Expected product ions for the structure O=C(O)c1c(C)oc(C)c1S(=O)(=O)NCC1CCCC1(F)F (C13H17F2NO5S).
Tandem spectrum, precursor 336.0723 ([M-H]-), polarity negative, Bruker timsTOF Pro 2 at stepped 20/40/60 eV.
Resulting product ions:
m=336.073 h=25; m=292.083 h=100; m=272.077 h=36; m=198.041 h=23; m=178.035 h=15; m=174.023 h=5; m=159.012 h=2; m=95.051 h=4
